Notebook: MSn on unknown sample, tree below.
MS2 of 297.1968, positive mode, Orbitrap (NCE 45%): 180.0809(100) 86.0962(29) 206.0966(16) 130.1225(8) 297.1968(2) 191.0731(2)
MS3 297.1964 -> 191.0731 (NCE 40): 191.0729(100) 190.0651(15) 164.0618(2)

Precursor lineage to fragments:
C19H25N2O+ -(C5H16NO)-> C14H9N+
1. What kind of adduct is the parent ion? [M+H]+
2. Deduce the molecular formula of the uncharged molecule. C19H24N2O
3. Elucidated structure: CCN(CC)CC(O)Cn1c2ccccc2c2ccccc21
